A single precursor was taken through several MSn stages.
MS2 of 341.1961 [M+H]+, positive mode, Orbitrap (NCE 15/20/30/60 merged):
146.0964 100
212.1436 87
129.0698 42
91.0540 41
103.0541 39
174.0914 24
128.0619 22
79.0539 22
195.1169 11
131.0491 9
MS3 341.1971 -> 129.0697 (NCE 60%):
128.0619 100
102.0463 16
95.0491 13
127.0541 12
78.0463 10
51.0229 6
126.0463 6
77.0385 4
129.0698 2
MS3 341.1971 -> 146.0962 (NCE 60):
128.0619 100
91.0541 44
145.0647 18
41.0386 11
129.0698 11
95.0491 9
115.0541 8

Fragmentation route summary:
C19H25N4O2+ -(C9H13N3O2)-> C10H12N+
Q: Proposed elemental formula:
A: C19H24N4O2
Q: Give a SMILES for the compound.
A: O=C(NC1CC1)C(c1ccccc1)n1cc(C2(O)CCCCC2)nn1
